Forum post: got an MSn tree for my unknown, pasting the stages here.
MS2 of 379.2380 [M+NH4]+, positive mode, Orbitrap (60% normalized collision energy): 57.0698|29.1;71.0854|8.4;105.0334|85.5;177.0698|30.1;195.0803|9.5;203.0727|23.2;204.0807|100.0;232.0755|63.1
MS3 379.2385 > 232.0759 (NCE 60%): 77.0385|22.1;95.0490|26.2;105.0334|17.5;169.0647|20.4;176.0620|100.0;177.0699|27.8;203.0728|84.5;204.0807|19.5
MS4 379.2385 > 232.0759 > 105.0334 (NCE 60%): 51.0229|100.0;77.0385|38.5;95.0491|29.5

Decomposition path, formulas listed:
C24H31N2O2+ -(C8H21NO)-> C16H10NO+
What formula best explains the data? C24H27NO2. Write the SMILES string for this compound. CCCCC(CC)COC(=O)C(C#N)=C(c1ccccc1)c1ccccc1. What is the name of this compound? Octocrylene.
